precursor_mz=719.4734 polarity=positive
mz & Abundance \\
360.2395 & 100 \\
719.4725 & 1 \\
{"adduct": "[2M+H]+", "neutral_mass": "359.2321", "formula": "C19H29N5O2", "precursor_ion": "C38H59N10O4+", "rdbe": "8", "instrument": "Bruker timsTOF Pro 2", "collision_energy": "20 eV", "ccs": "265.5"}
